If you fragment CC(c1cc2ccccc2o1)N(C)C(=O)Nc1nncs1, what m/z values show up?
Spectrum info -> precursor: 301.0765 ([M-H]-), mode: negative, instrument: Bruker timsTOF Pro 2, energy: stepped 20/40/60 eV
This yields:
High (over 30%): 174.0921, 242.0936, 301.0770. Mid (5 to 30%): 117.0350, 133.0660, 144.0459, 172.0764, 215.0827.
